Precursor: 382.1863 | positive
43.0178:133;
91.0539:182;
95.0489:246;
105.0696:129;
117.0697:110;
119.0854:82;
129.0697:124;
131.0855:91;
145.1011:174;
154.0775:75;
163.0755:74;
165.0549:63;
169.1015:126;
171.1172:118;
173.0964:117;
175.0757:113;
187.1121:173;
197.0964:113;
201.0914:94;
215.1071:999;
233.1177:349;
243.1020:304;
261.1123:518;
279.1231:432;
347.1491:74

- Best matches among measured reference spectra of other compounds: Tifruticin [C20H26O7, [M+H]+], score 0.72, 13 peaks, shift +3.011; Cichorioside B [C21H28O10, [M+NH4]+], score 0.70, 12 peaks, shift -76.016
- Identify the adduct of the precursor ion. [M+NH4]+
- Deduce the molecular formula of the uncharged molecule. C19H24O7
- Which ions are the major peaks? 279.1231 C15H19O5+; 261.1123 C15H17O4+; 215.1071 C14H15O2+
- Loss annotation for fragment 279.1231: C4H9NO2
- Name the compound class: Terpene lactones
- Write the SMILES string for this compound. C=C(C)C(=O)OC1CC(C)(O)C(=O)CC(O)C(C)=CC2OC(=O)C(=C)C21
- MS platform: Orbitrap ID-X
- Which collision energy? stepped or merged NCE 15/20/60
